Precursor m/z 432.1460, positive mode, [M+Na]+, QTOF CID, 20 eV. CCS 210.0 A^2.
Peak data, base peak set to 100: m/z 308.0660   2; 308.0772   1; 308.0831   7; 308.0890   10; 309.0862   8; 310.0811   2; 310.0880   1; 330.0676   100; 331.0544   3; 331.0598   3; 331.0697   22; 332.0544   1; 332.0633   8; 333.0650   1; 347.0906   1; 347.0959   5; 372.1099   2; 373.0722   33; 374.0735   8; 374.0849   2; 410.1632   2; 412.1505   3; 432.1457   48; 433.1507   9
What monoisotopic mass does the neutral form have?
409.1572
Annotated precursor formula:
C21H23N5NaO2S+
Write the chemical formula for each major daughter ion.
373.0722 C18H14N4NaO2S+; 332.0633 C17H10N5OS+; 330.0676 C17H13N3NaOS+
Calculated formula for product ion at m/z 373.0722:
C18H14N4NaO2S+
Proposed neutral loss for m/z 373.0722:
C3H9N
Which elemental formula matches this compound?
C21H23N5O2S
Degrees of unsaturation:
13
Notes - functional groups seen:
amide, urea, thioether, benzene ring
Connectivity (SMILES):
Cc1cccc(-c2nnc(SCC(=O)NC(=O)NC(C)C)n2-c2ccccc2)c1
